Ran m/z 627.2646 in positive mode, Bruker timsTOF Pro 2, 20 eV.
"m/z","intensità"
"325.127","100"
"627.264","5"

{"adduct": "[2M+Na]+", "formula": "C15H18N4O3"}
